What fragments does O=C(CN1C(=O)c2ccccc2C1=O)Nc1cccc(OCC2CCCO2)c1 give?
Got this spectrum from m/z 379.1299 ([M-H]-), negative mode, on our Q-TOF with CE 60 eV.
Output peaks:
- 146.0250,999
- 132.0454,312
- 102.0350,122
- 159.0321,122
- 77.0395,56
- 105.0350,55
- 134.0251,46
